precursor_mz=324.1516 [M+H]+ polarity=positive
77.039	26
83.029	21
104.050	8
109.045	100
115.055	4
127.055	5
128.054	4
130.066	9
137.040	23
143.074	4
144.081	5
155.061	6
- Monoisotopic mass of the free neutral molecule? 323.1434
- Identify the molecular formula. C19H18FN3O
- Annotated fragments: 144.081 C10H10N+; 137.040 C8H6FO+; 130.066 C9H8N+; 109.045 C7H6F+; 104.050 C7H6N+; 77.039 C6H5+
- Fingerprint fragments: 109.045 = fluorobenzyl, 77.039 = phenyl
- Name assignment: 3-fluoro-4-methyl-N-[2-(1-phenyl-1H-pyrazol-4-yl)ethyl]benzamide
- Structure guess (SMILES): Cc1ccc(C(=O)NCCc2cnn(-c3ccccc3)c2)cc1F
- Instrument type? Bruker timsTOF Pro 2
- CE: 60 eV
- CCS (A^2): 178.3
